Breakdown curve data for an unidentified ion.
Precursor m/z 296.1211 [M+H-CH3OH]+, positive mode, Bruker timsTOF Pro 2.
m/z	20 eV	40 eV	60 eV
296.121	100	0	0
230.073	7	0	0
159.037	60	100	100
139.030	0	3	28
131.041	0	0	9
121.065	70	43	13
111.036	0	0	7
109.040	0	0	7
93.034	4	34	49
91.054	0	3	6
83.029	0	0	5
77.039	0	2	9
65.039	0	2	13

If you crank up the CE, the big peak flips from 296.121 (C14H16F2N3O2+) to 159.037 (C6H5F2N2O+).
Q: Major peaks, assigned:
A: 159.037 C6H5F2N2O+, 139.030 C6H4FN2O+, 121.065 C8H9O+, 93.034 C6H5O+
Q: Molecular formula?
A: C15H19F2N3O3
Q: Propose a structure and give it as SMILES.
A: COC(=O)C1C2CCC(C2)C1NC(=O)c1cnn(C)c1C(F)F
